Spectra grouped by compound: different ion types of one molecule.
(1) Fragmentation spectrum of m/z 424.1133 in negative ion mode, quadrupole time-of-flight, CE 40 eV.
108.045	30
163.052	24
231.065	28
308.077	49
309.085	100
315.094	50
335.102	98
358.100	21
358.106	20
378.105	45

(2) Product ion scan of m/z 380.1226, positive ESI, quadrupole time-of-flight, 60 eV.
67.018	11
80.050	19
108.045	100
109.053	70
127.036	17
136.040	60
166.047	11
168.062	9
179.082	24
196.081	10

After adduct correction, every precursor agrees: 379.1151 from 424.1133 as [M+HCOO]-; 379.1153 from 380.1226 as [M+H]+.
Molecular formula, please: C18H16F3N3O3. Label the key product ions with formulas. from the [M+H]+ precursor, 196.081 C10H10F2N2+, 179.082 C9H11N2O2+, 109.053 C6H7NO+, 80.050 C5H6N+, 67.018 C4H3O+. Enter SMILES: Cc1cc(C(=O)N2CCNC(=O)C2c2ccc(C(F)(F)F)cc2)cc(O)n1. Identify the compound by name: 4-(2-hydroxy-6-methylpyridine-4-carbonyl)-3-[4-(trifluoromethyl)phenyl]piperazin-2-one.
